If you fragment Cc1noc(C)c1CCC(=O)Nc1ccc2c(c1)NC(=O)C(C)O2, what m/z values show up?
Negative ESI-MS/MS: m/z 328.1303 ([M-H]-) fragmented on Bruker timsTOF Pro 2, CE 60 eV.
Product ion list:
94.030 [31] C5H4NO- / 121.040 [100] C6H5N2O- / 132.033 [71] C7H4N2O- / 134.024 [34] C7H4NO2- / 148.027 [23] C7H4N2O2- / 148.063 [35] /
149.035 [30] C7H5N2O2- / 161.036 [26] C8H5N2O2-
CCS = 179.9
